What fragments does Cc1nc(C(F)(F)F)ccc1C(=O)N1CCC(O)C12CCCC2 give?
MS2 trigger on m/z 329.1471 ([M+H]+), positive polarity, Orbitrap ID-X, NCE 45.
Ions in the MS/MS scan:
5-30%: 160.0364	217.0582	107.0852	178.0472	140.1067
>30%: 188.0314	190.0471	79.0539
